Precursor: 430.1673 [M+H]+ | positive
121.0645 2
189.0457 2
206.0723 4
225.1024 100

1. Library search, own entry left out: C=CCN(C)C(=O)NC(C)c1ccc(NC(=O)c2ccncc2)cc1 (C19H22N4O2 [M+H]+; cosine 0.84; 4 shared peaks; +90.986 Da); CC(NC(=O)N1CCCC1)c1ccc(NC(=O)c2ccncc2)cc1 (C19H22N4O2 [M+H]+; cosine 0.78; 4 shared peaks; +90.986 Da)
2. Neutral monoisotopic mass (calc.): 429.1601
3. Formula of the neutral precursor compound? C24H20FN5O2
4. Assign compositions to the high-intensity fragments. 225.1024 C14H13N2O+, 206.0723 C10H9FN3O+
5. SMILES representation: CC(NC(=O)c1cn[nH]c1-c1ccccc1F)c1ccc(NC(=O)c2ccncc2)cc1
6. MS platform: Orbitrap ID-X
7. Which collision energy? 20% (normalized)
